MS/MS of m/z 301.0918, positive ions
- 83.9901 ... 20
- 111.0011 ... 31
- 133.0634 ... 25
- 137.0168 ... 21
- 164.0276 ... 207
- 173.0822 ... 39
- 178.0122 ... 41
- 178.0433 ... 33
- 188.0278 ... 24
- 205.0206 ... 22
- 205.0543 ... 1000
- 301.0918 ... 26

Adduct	[M+H]+
Candidate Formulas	C15H13FN4S (+0.1 ppm), C13H15F2N2O2P (+2.0 ppm), C7H17FN6O2S2 (+2.3 ppm); 23 CHNOPSFCl formulas within 5 ppm
Formula	C15H13FN4S
Fragments	205.0543 C9H9N4S+; 173.0822 C9H9N4+; 111.0011 C4H3N2S+
Name	2-(3,5-dimethyl-1H-pyrazol-1-yl)-3-[(2-fluorophenyl)sulfanyl]pyrazine
Smiles	Cc1cc(C)n(-c2nccnc2Sc2ccccc2F)n1
Instrument	Orbitrap ID-X
Collision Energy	45% (normalized)
